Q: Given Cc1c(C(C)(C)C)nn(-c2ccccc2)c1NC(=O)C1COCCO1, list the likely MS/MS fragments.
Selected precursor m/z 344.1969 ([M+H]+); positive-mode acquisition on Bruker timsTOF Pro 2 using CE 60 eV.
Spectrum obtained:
240.1136 224 C14H14N3O+
214.1344 380 C13H16N3+
200.0825 520 C11H10N3O+
174.1028 999 C10H12N3+
157.0762 329 C10H9N2+
132.0686 382 C8H8N2+
130.0654 993
119.0605 314
